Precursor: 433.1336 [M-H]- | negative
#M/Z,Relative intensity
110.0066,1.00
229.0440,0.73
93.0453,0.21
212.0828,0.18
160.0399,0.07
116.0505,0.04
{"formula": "C23H22N4O3S", "fragments": "229.0440 C12H9N2OS-; 110.0066 C5H4NS-; 93.0453 C5H5N2-", "smiles": "O=C(CNC(=O)c1ccccc1)NCCSc1ccc(C(=O)Nc2ccccc2)cn1", "name": "N-PHENYL-6-({2-[2-(PHENYLFORMAMIDO)ACETAMIDO]ETHYL}SULFANYL)PYRIDINE-3-CARBOXAMIDE", "instrument": "Orbitrap ID-X", "collision_energy": "NCE 60"}
